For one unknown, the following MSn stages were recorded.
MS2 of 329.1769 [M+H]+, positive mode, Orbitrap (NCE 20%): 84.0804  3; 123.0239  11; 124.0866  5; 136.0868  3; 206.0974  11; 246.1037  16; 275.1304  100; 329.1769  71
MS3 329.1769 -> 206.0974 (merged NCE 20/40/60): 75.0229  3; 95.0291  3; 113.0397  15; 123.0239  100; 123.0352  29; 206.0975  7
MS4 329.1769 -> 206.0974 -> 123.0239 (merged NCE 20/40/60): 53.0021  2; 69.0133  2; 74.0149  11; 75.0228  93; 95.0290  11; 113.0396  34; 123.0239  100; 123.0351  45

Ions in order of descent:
C18H22FN4O+ -(C6H9N3)-> C12H13FNO+ -(C5H9N)-> C7H4FO+
Question: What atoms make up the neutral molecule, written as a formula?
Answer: C18H21FN4O
Question: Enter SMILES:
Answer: O=C(c1ccccc1F)N1CCCCC1c1nncn1CC1CC1
Question: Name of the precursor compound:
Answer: 2-[4-(CYCLOPROPYLMETHYL)-4H-1,2,4-TRIAZOL-3-YL]-1-(2-FLUOROBENZOYL)PIPERIDINE
